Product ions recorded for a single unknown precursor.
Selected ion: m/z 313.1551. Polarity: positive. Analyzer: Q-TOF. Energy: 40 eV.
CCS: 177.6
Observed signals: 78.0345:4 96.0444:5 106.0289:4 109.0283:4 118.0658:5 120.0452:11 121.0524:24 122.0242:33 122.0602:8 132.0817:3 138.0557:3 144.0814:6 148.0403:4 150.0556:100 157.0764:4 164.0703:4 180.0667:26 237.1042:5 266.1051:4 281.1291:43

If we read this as [M+H]+, the neutral should be 313.1551 - 1.0073 = 312.1478 Da.
The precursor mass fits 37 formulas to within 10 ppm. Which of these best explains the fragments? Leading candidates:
C11H20N8OS -0.8 ppm, 100%
C18H20N2O3 +1.4 ppm, 100%
C12H21N6O2P +4.7 ppm, 100%
C11H17FN8O2 +6.3 ppm, 100%
Rather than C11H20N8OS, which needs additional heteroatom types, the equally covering C18H20N2O3 is selected (+1.4 ppm, RDBE 10).
Key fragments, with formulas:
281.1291 C17H17N2O2+, loss of methanol (CH4O)
180.0667 C9H10NO3+, loss of C9H11N
150.0556 C8H8NO2+, loss of C10H13NO
122.0602 C7H8NO+, loss of C11H13NO2
122.0242 C6H4NO2+, loss of C12H17NO
121.0524 C7H7NO+, loss of C11H14NO2
120.0452 C7H6NO+, loss of C11H15NO2
Result: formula C18H20N2O3, SMILES COCCn1cc(C(=O)N2c3ccccc3CC2C)ccc1=O
No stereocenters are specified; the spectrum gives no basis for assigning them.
